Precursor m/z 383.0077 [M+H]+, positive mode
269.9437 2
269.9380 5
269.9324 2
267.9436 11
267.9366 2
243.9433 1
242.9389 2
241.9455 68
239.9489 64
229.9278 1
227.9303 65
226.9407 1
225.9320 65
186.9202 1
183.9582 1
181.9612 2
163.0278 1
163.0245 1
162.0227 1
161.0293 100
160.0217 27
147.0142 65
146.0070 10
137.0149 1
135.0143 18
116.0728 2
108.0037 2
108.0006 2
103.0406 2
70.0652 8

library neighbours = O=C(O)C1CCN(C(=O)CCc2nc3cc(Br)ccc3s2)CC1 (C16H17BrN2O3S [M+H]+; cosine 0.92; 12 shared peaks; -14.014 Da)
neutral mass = 381.9987
formula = C15H15BrN2O3S
fragments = 225.9320 C8H5BrNS+; 161.0293 C9H7NS+; 147.0142 C8H5NS+
rdbe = 9
smiles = O=C(O)C1CCCN1C(=O)CCc1nc2cc(Br)ccc2s1
instrument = Bruker timsTOF Pro 2
collision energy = 60 eV
ccs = 178.0
